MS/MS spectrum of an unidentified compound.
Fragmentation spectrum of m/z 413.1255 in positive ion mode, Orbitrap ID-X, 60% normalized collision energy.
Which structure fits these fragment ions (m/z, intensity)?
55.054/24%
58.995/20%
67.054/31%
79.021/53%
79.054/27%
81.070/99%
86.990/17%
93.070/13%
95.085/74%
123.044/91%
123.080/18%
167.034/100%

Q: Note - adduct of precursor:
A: [M+H]+
Q: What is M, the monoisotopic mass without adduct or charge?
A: 412.1192
Q: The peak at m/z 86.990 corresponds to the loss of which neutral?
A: C16H22O7
Q: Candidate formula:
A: C19H24O8S
Q: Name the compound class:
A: Phenylpropanoids and polyketides / Macrolides and analogues
Q: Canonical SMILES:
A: S(CC(O)C(=O)O)C1CCCC(C)OC(=O)Cc2cc(O)cc(O)c2C(=O)C1
Q: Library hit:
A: Sumalarin C
Q: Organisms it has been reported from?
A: Penicillium sumatraense
